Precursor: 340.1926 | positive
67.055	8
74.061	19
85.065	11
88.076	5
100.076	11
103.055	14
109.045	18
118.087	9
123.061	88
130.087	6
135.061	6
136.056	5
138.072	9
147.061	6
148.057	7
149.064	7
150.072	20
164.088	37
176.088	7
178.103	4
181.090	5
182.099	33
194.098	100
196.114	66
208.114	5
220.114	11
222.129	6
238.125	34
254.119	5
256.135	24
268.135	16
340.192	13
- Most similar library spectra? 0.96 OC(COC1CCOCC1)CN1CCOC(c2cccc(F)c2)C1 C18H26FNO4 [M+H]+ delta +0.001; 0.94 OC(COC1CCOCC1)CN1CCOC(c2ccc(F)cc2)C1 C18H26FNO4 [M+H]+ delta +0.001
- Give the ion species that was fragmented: [M+H]+
- Identify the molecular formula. C18H26FNO4
- What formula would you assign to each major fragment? 196.114 C11H15FNO+; 194.098 C11H13FNO+; 123.061 C8H8F+
- Informative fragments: 109.045 = fluorobenzyl
- Which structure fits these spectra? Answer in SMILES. C(OC1CCOCC1)C(O)CN1CCOC(c2ccccc2F)C1
- Which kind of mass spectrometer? Bruker timsTOF Pro 2
- Energy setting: 40 eV
- CCS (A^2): 177.8
